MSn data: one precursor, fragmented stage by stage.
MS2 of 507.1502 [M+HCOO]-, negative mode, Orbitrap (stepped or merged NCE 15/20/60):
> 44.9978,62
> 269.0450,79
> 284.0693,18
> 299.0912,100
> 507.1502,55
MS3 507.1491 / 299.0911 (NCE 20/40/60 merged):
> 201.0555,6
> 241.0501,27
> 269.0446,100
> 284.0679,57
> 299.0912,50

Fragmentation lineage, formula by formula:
C24H27O12-, minus C7H12O7 gives C17H15O5-
Which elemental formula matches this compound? C23H26O10. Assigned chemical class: Phenylpropanoids and polyketides > Isoflavonoids > Furanoisoflavonoids. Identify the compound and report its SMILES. COc1ccc2c(c1OC)OC1c3ccc(OC4OC(CO)C(O)C(O)C4O)cc3OCC21. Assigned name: Methylnissolin-3-O-glucoside.
